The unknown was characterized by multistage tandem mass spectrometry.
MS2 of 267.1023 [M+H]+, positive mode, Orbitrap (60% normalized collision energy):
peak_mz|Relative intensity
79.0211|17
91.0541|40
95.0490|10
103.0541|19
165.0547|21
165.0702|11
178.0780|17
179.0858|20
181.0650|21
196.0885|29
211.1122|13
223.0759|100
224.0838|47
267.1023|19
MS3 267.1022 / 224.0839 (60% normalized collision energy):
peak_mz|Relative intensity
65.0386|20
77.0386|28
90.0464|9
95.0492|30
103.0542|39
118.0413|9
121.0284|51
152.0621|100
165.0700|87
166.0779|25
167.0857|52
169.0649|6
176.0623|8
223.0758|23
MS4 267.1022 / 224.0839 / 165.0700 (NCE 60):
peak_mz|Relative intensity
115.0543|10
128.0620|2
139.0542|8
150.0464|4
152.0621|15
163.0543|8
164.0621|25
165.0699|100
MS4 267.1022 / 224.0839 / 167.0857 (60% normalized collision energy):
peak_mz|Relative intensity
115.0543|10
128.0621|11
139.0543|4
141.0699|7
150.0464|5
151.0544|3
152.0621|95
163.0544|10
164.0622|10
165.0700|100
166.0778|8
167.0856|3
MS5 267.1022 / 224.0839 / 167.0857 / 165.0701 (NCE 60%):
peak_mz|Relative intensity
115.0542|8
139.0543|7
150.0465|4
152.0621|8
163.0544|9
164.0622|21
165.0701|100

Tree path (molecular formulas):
C17H15O3+, minus C2H3O gives C15H12O2+
formula: C17H14O3
class: Isoflavonoids / O-methylated isoflavonoids
smiles: COc1cc(C)c2c(=O)c(-c3ccccc3)coc2c1
name: 5-Methyl-7-methoxyisoflavone
